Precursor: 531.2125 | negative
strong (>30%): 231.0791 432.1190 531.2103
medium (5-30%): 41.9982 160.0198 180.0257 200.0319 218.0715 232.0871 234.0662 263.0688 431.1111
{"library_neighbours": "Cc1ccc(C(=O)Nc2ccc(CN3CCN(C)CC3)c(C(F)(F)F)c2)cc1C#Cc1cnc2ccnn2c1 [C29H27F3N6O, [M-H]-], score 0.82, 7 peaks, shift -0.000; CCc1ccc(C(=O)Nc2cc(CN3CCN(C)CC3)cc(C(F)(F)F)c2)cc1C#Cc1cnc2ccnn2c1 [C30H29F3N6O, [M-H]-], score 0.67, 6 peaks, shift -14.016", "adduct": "[M-H]-", "neutral_mass": "532.2198", "candidate_formulas": "C29H27F3N6O (-0.1 ppm), C30H35ClF2O4 (+1.1 ppm), C18H35ClF6N6OS (+2.3 ppm), C26H39F2O5PS (-4.9 ppm), C22H30FN10O3P (-4.9 ppm); 199 CHNOPSFCl formulas within 5 ppm", "formula": "C29H27F3N6O", "fragments": "263.0688 C15H10F3O-, 232.0871 C15H10N3-, 218.0715 C14H8N3-, 41.9982 CNO-", "diagnostic_ions": "41.9982 = cyanate", "smiles": "c1cc(CN2CCN(C)CC2)c(C(F)(F)F)cc1NC(=O)c1ccc(C)c(C#Cc2cnc3[nH]ncc3c2)c1", "instrument": "Orbitrap ID-X, MSn scans merged into one pseudo-MS2", "collision_energy": "stepped or merged NCE 20/40/45/60"}
